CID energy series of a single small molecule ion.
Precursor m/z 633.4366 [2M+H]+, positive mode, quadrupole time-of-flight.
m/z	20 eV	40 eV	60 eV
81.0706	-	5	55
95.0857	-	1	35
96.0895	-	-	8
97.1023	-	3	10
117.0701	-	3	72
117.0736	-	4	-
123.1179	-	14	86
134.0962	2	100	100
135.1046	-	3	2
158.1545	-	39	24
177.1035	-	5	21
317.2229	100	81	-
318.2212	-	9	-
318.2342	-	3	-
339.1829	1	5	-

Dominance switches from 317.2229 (C19H29N2O2+) to 134.0962 (C9H12N+) across the collision energy range.
FRAGMENTS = 317.2229 C19H29N2O2+; 177.1035 C10H13N2O+; 158.1545 C9H20NO+; 134.0962 C9H12N+; 123.1179 C9H15+; 117.0701 C9H9+; 97.1023 C7H13+; 95.0857 C7H11+
FORMULA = C19H28N2O2
SMILES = CC(CCO)C1(CNC(=O)NC2Cc3ccccc3C2)CCC1
NAME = 1-(2,3-dihydro-1H-inden-2-yl)-3-{[1-(4-hydroxybutan-2-yl)cyclobutyl]methyl}urea
